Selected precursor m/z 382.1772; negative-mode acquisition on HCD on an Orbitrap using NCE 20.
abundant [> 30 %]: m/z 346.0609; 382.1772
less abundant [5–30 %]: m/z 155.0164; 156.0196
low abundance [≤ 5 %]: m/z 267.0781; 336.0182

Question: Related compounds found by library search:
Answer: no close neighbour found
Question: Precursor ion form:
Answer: [M-H]-
Question: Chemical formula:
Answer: C21H25N3O4
Question: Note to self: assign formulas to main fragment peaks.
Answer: 267.0781 C15H11N2O3-
Question: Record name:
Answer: 7-BUTANAMIDO-2-(FURAN-2-CARBONYL)-N,N-DIMETHYL-1,2,3,4-TETRAHYDROISOQUINOLINE-3-CARBOXAMIDE
Question: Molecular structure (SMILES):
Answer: CCCC(=O)Nc1ccc2c(c1)CN(C(=O)c1ccco1)C(C(=O)N(C)C)C2
